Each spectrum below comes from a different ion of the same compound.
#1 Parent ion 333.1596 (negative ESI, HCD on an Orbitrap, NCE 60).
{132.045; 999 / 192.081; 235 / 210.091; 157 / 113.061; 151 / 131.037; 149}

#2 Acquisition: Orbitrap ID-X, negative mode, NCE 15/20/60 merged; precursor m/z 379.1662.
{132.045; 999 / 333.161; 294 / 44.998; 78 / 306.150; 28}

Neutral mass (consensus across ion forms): 334.1669 from 333.1596 as [M-H]-; 334.1680 from 379.1662 as [M+HCOO]-
1. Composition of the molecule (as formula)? C21H22N2O2
2. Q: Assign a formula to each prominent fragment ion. from the [M-H]- precursor, 210.091 C14H12NO-; 192.081 C14H10N-; 132.045 C8H6NO-; 131.037 C8H5NO-
3. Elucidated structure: N#CCc1ccc(OCc2cccc(NC(=O)C3CCCC3)c2)cc1
